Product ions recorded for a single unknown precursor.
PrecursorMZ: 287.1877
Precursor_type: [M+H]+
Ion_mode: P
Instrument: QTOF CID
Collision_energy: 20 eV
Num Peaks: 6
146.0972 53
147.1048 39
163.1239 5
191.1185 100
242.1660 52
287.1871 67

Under [M+H]+, neutral M equals 287.1877 - 1.0073 = 286.1804 Da.
Considering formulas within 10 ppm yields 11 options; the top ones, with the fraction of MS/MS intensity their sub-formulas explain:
C8H24ClFN8 +2.7 ppm, 42%
C16H22N4O +3.7 ppm, 100%
C9H19FN10 +9.1 ppm, 39%
Second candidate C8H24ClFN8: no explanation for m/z 242.1660. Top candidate C16H22N4O: C15H20N3+.
Fragment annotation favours C16H22N4O, with a +3.7 ppm error and RDBE of 8.
Explained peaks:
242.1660 C15H20N3+, loss of formamide (or NH3 + CO) (CH3NO)
191.1185 C11H15N2O+, loss of C5H8N2
163.1239 C10H15N2+, loss of C6H8N2O
147.1048 C10H13N+, loss of C6H10N3O
146.0972 C10H12N+, loss of C6H11N3O
Identity: 2-({3-[(3,5-dimethyl-1H-pyrazol-1-yl)methyl]phenyl}amino)butanamide, C16H22N4O, structure CCC(Nc1cccc(Cn2nc(C)cc2C)c1)C(N)=O.
